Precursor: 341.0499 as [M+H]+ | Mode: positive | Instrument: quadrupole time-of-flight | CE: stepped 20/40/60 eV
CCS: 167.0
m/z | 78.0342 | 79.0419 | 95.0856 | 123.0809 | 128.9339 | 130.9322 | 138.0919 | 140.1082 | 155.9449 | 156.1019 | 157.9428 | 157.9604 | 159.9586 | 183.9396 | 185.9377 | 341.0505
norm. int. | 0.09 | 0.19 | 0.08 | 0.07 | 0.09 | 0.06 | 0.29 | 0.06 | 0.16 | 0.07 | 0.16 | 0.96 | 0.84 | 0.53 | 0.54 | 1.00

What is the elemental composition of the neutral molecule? C14H17BrN2O3
In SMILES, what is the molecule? O=C(O)CCC1CCCCN1C(=O)c1ccncc1Br
